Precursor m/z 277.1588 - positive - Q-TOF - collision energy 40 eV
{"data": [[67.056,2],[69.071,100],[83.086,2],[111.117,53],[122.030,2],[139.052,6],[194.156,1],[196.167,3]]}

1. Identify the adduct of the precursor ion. [M+H]+
2. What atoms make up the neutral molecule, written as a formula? C12H24N2O3S
3. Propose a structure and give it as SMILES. CCC1CCC(C(=O)NCC(C)S(N)(=O)=O)CC1
